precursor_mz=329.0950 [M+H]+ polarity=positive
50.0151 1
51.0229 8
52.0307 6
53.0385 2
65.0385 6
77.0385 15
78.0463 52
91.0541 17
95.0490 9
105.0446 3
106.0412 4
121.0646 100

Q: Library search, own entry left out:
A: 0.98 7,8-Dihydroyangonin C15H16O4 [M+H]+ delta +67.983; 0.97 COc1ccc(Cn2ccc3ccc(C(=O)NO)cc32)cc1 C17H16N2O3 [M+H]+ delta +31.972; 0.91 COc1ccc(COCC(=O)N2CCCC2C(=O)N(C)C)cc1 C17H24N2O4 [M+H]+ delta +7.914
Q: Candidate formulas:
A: C12H23Cl2N2O2P (+0.9 ppm), C17H16N2O3S (-1.3 ppm), C15H10F2N6O (-2.1 ppm); 41 CHNOPSFCl formulas within 5 ppm
Q: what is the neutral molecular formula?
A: C17H16N2O3S
Q: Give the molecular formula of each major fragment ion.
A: 121.0646 C8H9O+, 106.0412 C7H6O+, 95.0490 C6H7O+, 91.0541 C7H7+, 78.0463 C6H6+, 77.0385 C6H5+, 65.0385 C5H5+
Q: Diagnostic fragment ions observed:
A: 91.0541 = benzyl/tropylium, 77.0385 = phenyl
Q: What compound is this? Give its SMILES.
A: COc1ccccc1CNC(=O)Cc1cc(-c2cccs2)on1
Q: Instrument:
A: Orbitrap ID-X, MSn scans merged into one pseudo-MS2
Q: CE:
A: NCE 15/20/40/60 merged
